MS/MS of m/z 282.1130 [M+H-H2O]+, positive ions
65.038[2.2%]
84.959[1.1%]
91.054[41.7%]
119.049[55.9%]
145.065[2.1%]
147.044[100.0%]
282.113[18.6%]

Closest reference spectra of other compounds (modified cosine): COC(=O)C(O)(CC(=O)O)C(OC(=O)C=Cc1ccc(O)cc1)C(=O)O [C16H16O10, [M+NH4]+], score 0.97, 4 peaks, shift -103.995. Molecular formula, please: C17H17NO4. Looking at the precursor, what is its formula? C17H16NO3+. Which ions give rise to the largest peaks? 147.044 C9H7O2+; 119.049 C8H7O+; 91.054 C7H7+. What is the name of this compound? N-trans-p-Coumaroyloctopamine. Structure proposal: c1cc(C(O)CNC(=O)C=Cc2ccc(O)cc2)ccc1O. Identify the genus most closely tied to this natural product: Solanum. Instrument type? Orbitrap ID-X. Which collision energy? NCE 15/20/60 merged.
